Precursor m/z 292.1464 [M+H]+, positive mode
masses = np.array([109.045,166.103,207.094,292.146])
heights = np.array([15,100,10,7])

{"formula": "C15H18FN3O2", "fragments": "207.094 C11H12FN2O+; 166.103 C10H13FN+; 109.045 C7H6F+", "smiles": "Cc1cc(NC(=O)C(C)N(C)Cc2ccccc2F)on1", "instrument": "Bruker timsTOF Pro 2", "collision_energy": "20 eV", "ccs": "166.2"}
